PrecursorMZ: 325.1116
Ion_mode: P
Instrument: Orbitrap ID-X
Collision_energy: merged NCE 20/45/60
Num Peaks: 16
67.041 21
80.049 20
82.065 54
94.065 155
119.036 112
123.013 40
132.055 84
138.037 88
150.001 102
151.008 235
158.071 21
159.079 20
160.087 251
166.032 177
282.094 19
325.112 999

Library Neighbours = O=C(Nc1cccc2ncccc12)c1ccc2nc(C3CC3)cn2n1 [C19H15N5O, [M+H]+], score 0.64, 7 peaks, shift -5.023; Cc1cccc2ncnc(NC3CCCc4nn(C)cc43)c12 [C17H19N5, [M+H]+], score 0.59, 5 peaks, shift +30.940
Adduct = [M+H]+
Candidate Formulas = C17H16N4OS (-0.5 ppm), C11H21ClF4N2S (-2.1 ppm), C12H19F2N2O4P (-2.2 ppm), C13H19ClF2N2O3 (-2.8 ppm); 32 CHNOPSFCl formulas within 5 ppm
Formula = C17H16N4OS
Fragments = 166.032 C8H8NOS+, 160.087 C9H10N3+, 151.008 C7H5NOS+, 150.001 C7H4NOS+, 138.037 C7H8NS+, 132.055 C7H6N3+, 119.036 C7H5NO+, 94.065 C6H8N+
Groups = amide; thioether; benzene ring; imidazole
Smiles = CSc1ccccc1NC(=O)c1ccc2nc(C3CC3)cn2n1
